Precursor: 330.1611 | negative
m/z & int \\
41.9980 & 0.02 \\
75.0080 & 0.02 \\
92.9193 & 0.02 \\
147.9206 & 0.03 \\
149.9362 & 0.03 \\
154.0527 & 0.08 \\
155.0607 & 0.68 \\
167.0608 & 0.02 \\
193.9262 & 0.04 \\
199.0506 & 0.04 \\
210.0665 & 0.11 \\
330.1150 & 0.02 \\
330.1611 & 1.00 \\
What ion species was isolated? [M-H]-
Molecular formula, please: C21H21N3O
Assign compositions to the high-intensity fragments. 210.0665 C12H8N3O-, 155.0607 C10H7N2-, 154.0527 C10H6N2-
Give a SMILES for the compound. CCCc1ccc(C(=O)NCc2cccnc2-c2ccncc2)cc1
Which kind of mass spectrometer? Orbitrap ID-X
Collision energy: merged NCE 20/45/60
